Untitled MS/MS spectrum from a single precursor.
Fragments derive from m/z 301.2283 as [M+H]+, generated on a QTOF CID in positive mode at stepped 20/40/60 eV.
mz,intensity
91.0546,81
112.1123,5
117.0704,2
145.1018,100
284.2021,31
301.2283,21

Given [M+H]+, one obtains M = 301.2283 - 1.0073 = 300.2210 Da.
10 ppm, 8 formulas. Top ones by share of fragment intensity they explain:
C16H29FN2O2 -0.9 ppm, 16%
C19H28N2O +2.9 ppm, 100%
C12H25FN8 +8.0 ppm, 53%
Best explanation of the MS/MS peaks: C19H28N2O (+2.9 ppm, RDBE 7).
Peak-by-peak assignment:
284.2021 C19H26NO+, loss of ammonia (H3N)
145.1018 C11H13+, loss of C8H16N2O
112.1123 C7H14N+, loss of C12H15NO
91.0546 C7H7+, loss of C12H22N2O
Suggested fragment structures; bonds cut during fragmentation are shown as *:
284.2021 *C1CCN(C(=O)C2(c3ccccc3)CCCC2)CC1(C)C
145.1018 *C1(c2ccccc2)CCCC1
Record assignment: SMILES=CC1(C)CN(C(=O)C2(c3ccccc3)CCCC2)CCC1N; formula=C19H28N2O
